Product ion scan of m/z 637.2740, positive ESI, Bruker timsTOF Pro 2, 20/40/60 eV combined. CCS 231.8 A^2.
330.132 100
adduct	[2M+Na]+
formula	C16H21NO5
